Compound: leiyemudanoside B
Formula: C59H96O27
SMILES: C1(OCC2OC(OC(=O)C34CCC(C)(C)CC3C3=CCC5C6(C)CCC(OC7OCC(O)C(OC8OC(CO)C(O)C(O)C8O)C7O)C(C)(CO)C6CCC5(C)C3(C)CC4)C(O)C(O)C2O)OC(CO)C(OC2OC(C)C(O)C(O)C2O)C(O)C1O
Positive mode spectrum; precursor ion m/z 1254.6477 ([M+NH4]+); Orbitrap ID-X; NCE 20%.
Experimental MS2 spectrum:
**strong [over 30%]** 129.054 [C6H9O3+], 273.096 [C12H17O7+], 279.108 [C11H19O8+], 309.118 [C12H21O9+], 437.340, 455.354
